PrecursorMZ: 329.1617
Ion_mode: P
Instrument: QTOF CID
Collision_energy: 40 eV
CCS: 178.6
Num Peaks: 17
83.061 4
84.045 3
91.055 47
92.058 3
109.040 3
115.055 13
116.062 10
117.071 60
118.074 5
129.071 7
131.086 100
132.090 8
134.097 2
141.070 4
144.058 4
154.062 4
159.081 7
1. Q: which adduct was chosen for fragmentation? [M+H]+
2. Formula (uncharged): C17H20N4O3
3. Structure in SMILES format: c1ccccc1C1CC1CC(=O)NC(C)(C)c1noc(C(N)=O)n1
